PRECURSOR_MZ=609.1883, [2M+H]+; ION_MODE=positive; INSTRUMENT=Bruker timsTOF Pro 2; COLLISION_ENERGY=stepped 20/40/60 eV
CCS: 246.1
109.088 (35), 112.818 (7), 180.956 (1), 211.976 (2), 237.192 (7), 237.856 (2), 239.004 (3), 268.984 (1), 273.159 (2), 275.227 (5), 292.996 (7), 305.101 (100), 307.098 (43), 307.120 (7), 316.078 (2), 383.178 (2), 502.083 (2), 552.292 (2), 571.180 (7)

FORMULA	C12H20N2O3S2
SMILES	C1CNCCC1(CNS(=O)(=O)c1cccs1)COC
